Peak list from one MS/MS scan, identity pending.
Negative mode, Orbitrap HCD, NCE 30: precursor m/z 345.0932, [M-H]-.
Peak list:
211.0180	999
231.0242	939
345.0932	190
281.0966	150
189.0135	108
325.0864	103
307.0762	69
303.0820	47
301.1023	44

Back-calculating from [M-H]-, 345.0932 + 1.0073 yields a neutral mass of 346.1005 Da.
Of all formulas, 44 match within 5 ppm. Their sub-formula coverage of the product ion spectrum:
C14H19FN2O5S +1.7 ppm, 100%
C12H21F3N2O2S2 +2.4 ppm, 100%
C13H21ClF2O6 +2.9 ppm, 100%
C12H21F2O7P +3.4 ppm, 100%
Same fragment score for C14H19FN2O5S and C13H21ClF2O6; reported formula C14H19FN2O5S (error +1.7 ppm, RDBE 6).
Consistent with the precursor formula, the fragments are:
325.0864 C14H17N2O5S-, loss of hydrogen fluoride (FH)
307.0762 C14H15N2O4S-, loss of FH3O
303.0820 C12H16FN2O4S-, loss of ketene (C2H2O)
301.1023 C13H18FN2O3S-, loss of carbon dioxide (CO2)
281.0966 C13H17N2O3S-, loss of CHFO2
231.0242 C8H8FN2O3S-, loss of C6H10O2
211.0180 C8H7N2O3S-, loss of C6H11FO2
189.0135 C6H6FN2O2S-, loss of C8H12O3
Substructures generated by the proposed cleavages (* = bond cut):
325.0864 *c1ccc(S(=O)(=O)NC(C)(C)CCC(=O)O)cc1NC(C)=O
307.0762 *C(=O)CCC(C)(C)NS(=O)(=O)c1ccc(*)c(NC(C)=O)c1
303.0820 *Nc1cc(S(=O)(=O)NC(C)(C)CCC(=O)O)ccc1F
301.1023 *CCC(C)(C)NS(=O)(=O)c1ccc(F)c(NC(C)=O)c1
Conclusion: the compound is C(CC(C)(C)NS(=O)(=O)c1ccc(F)c(NC(C)=O)c1)C(=O)O, formula C14H19FN2O5S.
